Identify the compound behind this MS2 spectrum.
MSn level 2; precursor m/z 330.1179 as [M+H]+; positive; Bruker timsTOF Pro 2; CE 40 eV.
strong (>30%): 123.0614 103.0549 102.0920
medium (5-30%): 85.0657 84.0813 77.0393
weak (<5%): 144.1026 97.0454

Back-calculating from [M+H]+, 330.1179 - 1.0073 yields a neutral mass of 329.1106 Da.
Formula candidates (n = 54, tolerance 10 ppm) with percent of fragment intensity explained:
C10H15F4N5O3 -1.5 ppm, 100%
C13H14F3N5O2 +2.0 ppm, 100%
C15H20FNO4S +2.8 ppm, 100%
C12H18F3NO6 +6.1 ppm, 100%
The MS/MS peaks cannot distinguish C15H20FNO4S from C10H15F4N5O3. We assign C15H20FNO4S (+2.8 ppm error, RDBE 6).
Reading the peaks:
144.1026 C7H14NO2+, loss of C8H7FO2S
123.0614 C8H8F+, loss of C7H13NO4S
102.0920 C5H12NO+, loss of C10H9FO3S
85.0657 C5H9O+, loss of C10H12FNO3S
84.0813 C5H10N+, loss of C10H11FO4S
Annotated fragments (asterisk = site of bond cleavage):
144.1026 *CC(=O)NCC1CCCO1
123.0614 *C(C)c1cccc(F)c1
102.0920 *NCC1CCCO1
85.0657 *CC1CCCO1
The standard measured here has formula C15H20FNO4S and structure CC(c1cccc(F)c1)S(=O)(=O)CC(=O)NCC1CCCO1.
